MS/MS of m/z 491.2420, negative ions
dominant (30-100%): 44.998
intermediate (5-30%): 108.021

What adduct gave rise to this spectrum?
[M+HCOO]-
Neutral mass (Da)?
446.2430
Provide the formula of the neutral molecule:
C25H30N6O2
Precursor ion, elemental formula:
C26H31N6O4-
What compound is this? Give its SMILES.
Cc1ccc(-n2cc(C(=O)N3CCC(NC(=O)c4cccc(N(C)C)c4)CC3)nn2)cc1C
Instrument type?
Orbitrap ID-X
Energy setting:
stepped or merged NCE 15/20/60
